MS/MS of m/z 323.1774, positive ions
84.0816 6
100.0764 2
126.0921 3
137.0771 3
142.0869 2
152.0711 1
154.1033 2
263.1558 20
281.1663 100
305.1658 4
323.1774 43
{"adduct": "[M+H]+", "neutral_mass": "322.1693", "formula": "C17H23FN2O3", "neutral_losses": "H2O (water) to 305.1658; C2H2O (ketene) to 281.1663", "diagnostic_ions": "84.0816 = tetrahydropyridinium (piperidine type)", "smiles": "CC(=O)N1CCCC(O)(C(=O)NCCc2ccc(F)cc2C)C1", "instrument": "Bruker timsTOF Pro 2", "collision_energy": "20 eV", "ccs": "169.4"}
